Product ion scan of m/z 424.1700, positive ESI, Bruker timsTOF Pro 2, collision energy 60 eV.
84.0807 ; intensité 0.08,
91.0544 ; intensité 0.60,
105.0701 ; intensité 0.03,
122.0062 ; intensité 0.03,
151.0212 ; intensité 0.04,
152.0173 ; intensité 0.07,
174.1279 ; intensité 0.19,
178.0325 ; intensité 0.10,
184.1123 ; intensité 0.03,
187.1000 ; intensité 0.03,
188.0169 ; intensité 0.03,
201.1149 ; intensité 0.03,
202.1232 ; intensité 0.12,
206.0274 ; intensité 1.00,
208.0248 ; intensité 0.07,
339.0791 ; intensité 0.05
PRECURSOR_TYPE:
[M+H]+
Formulas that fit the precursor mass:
C23H25N3O3S (+2.5 ppm), C12H25ClF3N7O4 (+4.4 ppm), C19H29Cl2F2N3O (-6.7 ppm), C15H24ClF2N7O3 (+7.1 ppm); 161 CHNOPSFCl formulas within 10 ppm
Provide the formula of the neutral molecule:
C23H25N3O3S
In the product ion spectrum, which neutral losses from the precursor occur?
C5H11N (piperidine) to 339.0791
Functional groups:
amide, lactam, thioether, benzene ring, piperidine
Candidate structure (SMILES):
O=C1CCSc2ccc(C(=O)NCc3ccc(C(=O)N4CCCCC4)cc3)cc2N1
What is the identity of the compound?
4-oxo-N-{[4-(piperidine-1-carbonyl)phenyl]methyl}-2,3,4,5-tetrahydro-1,5-benzothiazepine-7-carboxamide
